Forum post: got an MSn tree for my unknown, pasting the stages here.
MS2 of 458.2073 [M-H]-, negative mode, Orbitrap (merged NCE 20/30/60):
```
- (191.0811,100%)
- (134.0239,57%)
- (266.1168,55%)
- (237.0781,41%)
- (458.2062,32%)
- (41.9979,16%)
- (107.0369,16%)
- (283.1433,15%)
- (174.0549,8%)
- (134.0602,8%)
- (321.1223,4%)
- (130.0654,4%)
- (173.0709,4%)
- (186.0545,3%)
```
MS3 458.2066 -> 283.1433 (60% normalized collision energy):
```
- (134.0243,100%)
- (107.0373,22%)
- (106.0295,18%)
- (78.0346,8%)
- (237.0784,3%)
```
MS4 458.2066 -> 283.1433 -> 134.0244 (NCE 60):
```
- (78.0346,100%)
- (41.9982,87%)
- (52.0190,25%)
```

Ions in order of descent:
C27H28N3O4- -(C10H9NO2)-> C17H19N2O2- -(C10H15N)-> C7H4NO2-
{"formula": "C27H29N3O4", "smiles": "CCOc1ccc(NC(=O)C(Cc2ccccc2)NC(=O)CNC(=O)c2ccc(C)cc2)cc1"}
